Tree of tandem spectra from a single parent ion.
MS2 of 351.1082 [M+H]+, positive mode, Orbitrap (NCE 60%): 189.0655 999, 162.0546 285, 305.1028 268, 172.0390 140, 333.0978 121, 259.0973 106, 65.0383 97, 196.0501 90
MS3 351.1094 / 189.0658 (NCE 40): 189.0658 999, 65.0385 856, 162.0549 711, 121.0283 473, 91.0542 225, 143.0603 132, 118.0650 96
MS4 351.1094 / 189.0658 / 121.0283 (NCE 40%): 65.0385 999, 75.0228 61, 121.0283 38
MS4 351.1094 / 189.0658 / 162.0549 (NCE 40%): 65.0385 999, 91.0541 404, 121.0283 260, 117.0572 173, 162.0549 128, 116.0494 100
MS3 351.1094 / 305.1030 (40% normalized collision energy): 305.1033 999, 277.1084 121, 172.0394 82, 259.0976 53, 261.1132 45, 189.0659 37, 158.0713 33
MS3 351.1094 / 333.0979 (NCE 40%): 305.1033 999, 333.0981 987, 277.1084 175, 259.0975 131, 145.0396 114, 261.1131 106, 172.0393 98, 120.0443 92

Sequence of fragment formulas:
C18H15N4O4+, minus CH2O2 gives C17H13N4O2+
C18H15N4O4+, minus H2O gives C18H13N4O3+
Identify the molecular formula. C18H14N4O4. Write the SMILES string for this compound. O=C(O)c1cccc(Nc2ccnc(Nc3ccc(C(=O)O)cc3)n2)c1.
